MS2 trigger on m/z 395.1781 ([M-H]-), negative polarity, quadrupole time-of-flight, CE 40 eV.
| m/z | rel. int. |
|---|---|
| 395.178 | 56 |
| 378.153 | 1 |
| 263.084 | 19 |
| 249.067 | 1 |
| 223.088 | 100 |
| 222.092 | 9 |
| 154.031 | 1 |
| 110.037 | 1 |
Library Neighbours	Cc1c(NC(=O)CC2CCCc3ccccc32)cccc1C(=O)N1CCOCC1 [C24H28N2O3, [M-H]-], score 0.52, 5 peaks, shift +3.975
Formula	C23H25FN2O3
Precursor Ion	C23H24FN2O3-
Fragments	263.084 C13H12FN2O3-, 222.092 C15H12NO-
Groups	amide; benzene ring; morpholine; aryl fluoride
Smiles	O=C(CC1CCCc2ccccc21)Nc1ccc(C(=O)N2CCOCC2)c(F)c1
